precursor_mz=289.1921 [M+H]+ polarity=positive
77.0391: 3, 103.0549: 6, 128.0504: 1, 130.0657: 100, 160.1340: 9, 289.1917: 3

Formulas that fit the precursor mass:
C15H29O3P (-2.1 ppm), C17H24N2O2 (+3.6 ppm), C7H22F2N8O2 (+5.0 ppm), C12H24F4N2O (+8.1 ppm); 12 CHNOPSFCl formulas within 10 ppm
What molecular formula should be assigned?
C17H24N2O2
Putative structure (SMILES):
CN(Cc1ccc2cc[nH]c2c1)CC(O)C1(O)CCCC1
Which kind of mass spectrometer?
Bruker timsTOF Pro 2
Collision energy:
stepped 20/40/60 eV
